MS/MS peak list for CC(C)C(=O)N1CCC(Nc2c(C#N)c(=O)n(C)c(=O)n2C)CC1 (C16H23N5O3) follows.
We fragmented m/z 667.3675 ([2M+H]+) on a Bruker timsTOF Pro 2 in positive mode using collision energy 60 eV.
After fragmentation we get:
> (84.082,37%) (C5H10N+)
> (154.123,3%) (C9H16NO+)
> (181.073,49%) (C7H9N4O2+)
> (264.146,100%) (C12H18N5O2+)
Ion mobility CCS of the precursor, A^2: 236.7
